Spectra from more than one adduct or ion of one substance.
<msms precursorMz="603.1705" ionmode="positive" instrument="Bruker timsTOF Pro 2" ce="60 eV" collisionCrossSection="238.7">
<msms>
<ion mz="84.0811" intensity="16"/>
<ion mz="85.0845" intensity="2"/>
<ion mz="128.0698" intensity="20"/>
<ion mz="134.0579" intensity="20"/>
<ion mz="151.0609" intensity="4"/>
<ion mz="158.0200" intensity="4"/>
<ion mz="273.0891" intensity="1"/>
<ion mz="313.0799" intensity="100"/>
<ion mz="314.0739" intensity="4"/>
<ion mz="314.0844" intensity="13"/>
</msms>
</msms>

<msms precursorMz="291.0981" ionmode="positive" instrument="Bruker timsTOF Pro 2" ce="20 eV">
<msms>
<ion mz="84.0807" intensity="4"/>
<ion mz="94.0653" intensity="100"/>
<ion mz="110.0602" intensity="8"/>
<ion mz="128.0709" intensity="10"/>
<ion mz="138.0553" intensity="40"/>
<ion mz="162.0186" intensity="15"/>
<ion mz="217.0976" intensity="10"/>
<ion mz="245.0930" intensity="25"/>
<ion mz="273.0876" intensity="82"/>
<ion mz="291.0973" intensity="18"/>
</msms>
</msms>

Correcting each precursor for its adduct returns 290.0906 from 603.1705 as [2M+Na]+, 290.0908 from 291.0981 as [M+H]+.
{"formula": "C14H14N2O5", "fragments": "from the [M+H]+ precursor, 273.0876 C14H13N2O4+, 245.0930 C13H13N2O3+, 162.0186 C8H4NO3+, 138.0553 C7H8NO2+, 94.0653 C6H8N+", "smiles": "C(=O)(c1cc(-c2ccco2)on1)N1CCCC(C(=O)O)C1"}
